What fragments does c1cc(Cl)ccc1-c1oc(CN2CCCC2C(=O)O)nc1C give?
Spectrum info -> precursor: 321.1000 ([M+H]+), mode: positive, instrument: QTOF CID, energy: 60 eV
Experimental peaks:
Strong [over 30%]: 101.0390	102.0467	137.0159
Medium [5 to 30%]: 100.0764 [C5H10NO+]	138.9959
Weak [up to 5%]: 75.0235 [C6H3+]	111.0008 [C6H4Cl+]	129.0450
